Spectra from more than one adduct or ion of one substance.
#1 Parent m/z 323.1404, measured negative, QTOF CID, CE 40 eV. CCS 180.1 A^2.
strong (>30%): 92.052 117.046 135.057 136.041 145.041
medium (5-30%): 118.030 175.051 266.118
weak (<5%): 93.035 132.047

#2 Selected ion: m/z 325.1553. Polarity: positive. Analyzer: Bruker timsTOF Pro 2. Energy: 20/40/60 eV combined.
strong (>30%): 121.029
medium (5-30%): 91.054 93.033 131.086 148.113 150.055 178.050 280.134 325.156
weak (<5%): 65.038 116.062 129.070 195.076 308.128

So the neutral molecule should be 324.1477 from 323.1404 as [M-H]-, 324.1480 from 325.1553 as [M+H]+.
So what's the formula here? C19H20N2O3. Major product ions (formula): from the [M-H]- precursor, 266.118 C17H16NO2-; 175.051 C9H7N2O2-; 145.041 C8H5N2O-; 136.041 C7H6NO2-; 92.052 C6H6N-. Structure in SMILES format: NC(=O)COc1ccccc1C(=O)NC1CCc2ccccc2C1.
